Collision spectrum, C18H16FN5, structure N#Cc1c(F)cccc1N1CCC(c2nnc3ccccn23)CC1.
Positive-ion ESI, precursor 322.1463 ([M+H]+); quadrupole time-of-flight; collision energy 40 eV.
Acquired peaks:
    93.0451(23)
    120.0563(12) "C6H6N3+"
    124.0567(13) "C7H7FN+"
    147.0361(8) "C8H4FN2+"
    149.0517(16) "C8H6FN2+"
    158.0723(6) "C9H8N3+"
    174.0749(27)
    175.0697(12)
    185.0648(17) "C12H8FN+"
    186.0724(44) "C12H9FN+"
    186.1036(13) "C11H12N3+"
    200.0718(9)
    201.0832(100) "C12H10FN2+"
    203.0993(93) "C12H12FN2+"
    228.0940(12)
    322.1477(48) "C18H17FN5+"
